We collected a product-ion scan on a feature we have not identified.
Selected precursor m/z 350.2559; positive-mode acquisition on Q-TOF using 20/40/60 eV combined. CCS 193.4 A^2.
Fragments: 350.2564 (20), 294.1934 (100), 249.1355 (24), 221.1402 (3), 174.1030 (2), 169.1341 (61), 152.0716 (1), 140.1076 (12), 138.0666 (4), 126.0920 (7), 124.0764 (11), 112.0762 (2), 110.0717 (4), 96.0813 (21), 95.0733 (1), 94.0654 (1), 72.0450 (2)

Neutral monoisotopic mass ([M+H]+): 350.2559 - 1.0073 = 349.2486 Da
Candidates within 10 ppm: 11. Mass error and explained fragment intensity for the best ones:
C15H32FN5O3 -0.8 ppm, 94%
C18H31N5O2 +2.4 ppm, 100%
C13H32ClN9 +4.9 ppm, 93%
C13H29F2N9 -7.9 ppm, 92%
C18H31N5O2 was retained as the molecular formula: +2.4 ppm, RDBE 6, best fragment agreement.
Product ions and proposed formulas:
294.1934 C14H24N5O2+, loss of butene (C4H8)
249.1355 C12H17N4O2+, loss of C6H15N
169.1341 C9H17N2O+, loss of C9H15N3O
140.1076 C8H14NO+, loss of C10H18N4O
96.0813 C6H10N+, loss of C12H22N4O2
Assigned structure C1(C(=O)N(C)C)CCN(CC(=O)Nc2cc(C)nn2C(C)(C)C)CC1; molecular formula C18H31N5O2.
